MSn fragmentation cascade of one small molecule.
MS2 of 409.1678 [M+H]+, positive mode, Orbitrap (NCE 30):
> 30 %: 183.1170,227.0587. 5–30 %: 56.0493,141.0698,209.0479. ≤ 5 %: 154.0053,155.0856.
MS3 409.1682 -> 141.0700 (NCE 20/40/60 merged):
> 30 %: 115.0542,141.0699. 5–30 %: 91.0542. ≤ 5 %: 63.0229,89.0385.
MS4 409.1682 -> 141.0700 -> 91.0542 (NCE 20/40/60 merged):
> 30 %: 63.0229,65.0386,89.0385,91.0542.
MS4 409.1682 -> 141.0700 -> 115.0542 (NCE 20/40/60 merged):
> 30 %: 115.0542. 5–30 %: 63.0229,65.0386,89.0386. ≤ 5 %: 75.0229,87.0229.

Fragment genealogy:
C24H26ClN2O2+ -(C13H17ClN2O2)-> C11H9+ -(C4H2)-> C7H7+
C24H26ClN2O2+ -(C13H17ClN2O2)-> C11H9+ -(C2H2)-> C9H7+
{"formula": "C24H25ClN2O2", "class": "Naphthalenes", "smiles": "CC(C)(Cc1ccc2ccccc2c1)NCC(O)COc1cccc(Cl)c1C#N"}
